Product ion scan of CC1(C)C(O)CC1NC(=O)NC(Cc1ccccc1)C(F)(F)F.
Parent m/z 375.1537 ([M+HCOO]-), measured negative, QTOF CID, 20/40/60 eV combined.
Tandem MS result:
118.066 6 C8H8N-
128.050 11 C9H6N-
168.063 100 C9H8F2N-
309.143 93
329.150 97 C16H20F3N2O2-
375.155 6
CCS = 180.7
